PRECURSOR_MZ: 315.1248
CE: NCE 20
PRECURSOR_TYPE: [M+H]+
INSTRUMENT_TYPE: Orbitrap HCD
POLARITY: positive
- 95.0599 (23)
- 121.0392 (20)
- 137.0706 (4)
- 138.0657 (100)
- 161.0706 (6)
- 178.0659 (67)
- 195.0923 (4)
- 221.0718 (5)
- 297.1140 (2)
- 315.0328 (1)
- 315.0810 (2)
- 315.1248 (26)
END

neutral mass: 314.1179
formula: C16H15FN4O2
precursor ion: C16H16FN4O2+
fragments: 221.0718 C11H10FN2O2+, 195.0923 C10H12FN2O+, 178.0659 C10H9FNO+, 161.0706 C9H9N2O+, 138.0657 C6H8N3O+, 121.0392 C6H5N2O+, 95.0599 C5H7N2+
smiles: O=C(Nc1ccccn1)NC1CC(=O)N(c2ccc(F)cc2)C1
